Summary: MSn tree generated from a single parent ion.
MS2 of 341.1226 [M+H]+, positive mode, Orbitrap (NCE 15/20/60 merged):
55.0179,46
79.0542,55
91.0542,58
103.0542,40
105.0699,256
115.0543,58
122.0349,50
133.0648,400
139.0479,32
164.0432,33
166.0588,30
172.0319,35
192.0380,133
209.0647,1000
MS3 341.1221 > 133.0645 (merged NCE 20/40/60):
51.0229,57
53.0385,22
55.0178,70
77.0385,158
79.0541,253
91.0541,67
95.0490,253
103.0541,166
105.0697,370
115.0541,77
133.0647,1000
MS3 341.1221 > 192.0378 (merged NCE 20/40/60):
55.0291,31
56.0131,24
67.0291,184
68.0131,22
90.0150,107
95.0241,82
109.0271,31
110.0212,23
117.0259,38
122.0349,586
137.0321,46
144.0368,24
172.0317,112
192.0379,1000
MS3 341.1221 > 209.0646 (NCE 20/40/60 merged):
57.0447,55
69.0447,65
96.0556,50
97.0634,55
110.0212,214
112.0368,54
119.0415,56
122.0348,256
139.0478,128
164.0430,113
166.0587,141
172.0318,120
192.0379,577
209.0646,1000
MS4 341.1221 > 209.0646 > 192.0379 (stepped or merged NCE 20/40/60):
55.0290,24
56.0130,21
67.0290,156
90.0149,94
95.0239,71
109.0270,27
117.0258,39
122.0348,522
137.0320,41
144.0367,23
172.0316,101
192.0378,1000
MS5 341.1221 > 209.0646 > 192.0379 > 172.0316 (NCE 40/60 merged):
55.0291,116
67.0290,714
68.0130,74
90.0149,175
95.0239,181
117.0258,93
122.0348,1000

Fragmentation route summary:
C15H16F3N4O2+ -(C6H7F3N4O)-> C9H9O+
C15H16F3N4O2+ -(C9H11NO)-> C6H5F3N3O+
C15H16F3N4O2+ -(C9H8O)-> C6H8F3N4O+ -(H3N)-> C6H5F3N3O+ -(FH)-> C6H4F2N3O+
Q: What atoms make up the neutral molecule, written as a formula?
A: C15H15F3N4O2
Q: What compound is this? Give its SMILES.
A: c1ccc2c(c1)C(NC(=O)Nc1cnn(CC(F)(F)F)c1)C(O)C2
